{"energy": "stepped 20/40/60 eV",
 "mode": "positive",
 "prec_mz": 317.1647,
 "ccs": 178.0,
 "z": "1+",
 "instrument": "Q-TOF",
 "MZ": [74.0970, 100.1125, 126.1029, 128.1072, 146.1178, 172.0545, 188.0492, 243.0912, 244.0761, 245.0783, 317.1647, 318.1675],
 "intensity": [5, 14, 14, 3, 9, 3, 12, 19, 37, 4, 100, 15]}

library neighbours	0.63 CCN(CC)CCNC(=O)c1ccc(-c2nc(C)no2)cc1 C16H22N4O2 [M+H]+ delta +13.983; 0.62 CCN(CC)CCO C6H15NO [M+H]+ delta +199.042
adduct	[M+H]+
formula	C13H24N4O3S
precursor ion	C13H25N4O3S+
smiles	CC(C)CNC(=O)C(C)S(=O)(=O)c1nc(C(C)(C)C)n[nH]1
